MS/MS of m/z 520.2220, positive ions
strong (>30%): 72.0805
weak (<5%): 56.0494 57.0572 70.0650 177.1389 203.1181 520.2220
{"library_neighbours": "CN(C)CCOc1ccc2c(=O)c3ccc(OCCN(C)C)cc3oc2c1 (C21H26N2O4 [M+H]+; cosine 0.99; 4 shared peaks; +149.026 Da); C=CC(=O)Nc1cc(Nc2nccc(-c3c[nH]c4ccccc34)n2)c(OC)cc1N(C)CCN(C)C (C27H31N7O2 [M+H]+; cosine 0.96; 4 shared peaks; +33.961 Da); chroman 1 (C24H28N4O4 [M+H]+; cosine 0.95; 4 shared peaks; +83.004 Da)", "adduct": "[M+H]+", "neutral_mass": "519.2150", "formula": "C27H30ClN7O2", "fragments": "72.0805 C4H10N+; 70.0650 C4H8N+", "rdbe": "16", "groups": "amide; methoxy; tertiary amine; aniline nitrogen; benzene ring; indole; pyrimidine", "smiles": "C=CC(=O)Nc1cc(Nc2ncc(Cl)c(-c3c[nH]c4ccccc34)n2)c(OC)cc1N(C)CCN(C)C", "name": "Mutant EGFR inhibitor", "instrument": "Orbitrap ID-X, MSn scans merged into one pseudo-MS2", "collision_energy": "merged NCE 20/30/40/60"}
